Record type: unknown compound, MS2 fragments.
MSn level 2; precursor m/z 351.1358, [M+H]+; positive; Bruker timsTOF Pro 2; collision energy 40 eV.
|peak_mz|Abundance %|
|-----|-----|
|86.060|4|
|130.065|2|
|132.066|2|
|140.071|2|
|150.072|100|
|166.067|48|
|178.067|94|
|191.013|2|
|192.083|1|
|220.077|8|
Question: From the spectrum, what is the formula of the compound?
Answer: C17H19FN2O5
Question: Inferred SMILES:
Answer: O=C(O)C1CN(C(=O)CCN2C(=O)CCc3cc(F)ccc32)CCO1
